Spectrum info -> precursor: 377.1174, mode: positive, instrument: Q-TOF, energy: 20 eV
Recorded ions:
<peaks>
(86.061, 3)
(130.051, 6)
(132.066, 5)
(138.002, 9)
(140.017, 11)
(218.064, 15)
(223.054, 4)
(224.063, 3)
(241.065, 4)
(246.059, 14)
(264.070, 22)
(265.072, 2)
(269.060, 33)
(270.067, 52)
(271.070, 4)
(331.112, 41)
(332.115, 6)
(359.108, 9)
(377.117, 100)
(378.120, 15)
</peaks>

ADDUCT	[M+H]+
NEUTRAL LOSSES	CH2O2 (formic acid (or H2O + CO)) to 331.112
FORMULA	C18H20N2O5S
SMILES	Cc1ccc(OCc2nc(CC(=O)N3CCOCC3C(=O)O)cs2)cc1
